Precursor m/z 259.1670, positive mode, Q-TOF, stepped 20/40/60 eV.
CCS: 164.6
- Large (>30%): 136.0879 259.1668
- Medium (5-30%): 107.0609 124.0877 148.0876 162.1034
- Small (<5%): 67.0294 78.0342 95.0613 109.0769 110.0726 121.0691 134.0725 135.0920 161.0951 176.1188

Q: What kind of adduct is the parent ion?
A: [M+H]+
Q: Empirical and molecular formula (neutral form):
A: C13H18N6
Q: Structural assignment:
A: Cc1cc(C)nc(NC2CCc3nc(C)nn3C2)n1
